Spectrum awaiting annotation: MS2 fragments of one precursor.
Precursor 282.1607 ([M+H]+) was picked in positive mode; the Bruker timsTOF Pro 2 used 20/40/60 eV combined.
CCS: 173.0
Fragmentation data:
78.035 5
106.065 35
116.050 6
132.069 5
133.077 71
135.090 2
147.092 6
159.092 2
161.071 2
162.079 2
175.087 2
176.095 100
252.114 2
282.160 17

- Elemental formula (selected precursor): C17H20N3O+
- Which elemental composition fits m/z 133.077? C8H9N2+
- Write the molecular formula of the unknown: C17H19N3O
- What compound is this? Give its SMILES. CC(Nc1ccc2c(c1)CCC(=O)N2C)c1ccccn1
- Give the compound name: 1-methyl-6-{[1-(pyridin-2-yl)ethyl]amino}-1,2,3,4-tetrahydroquinolin-2-one
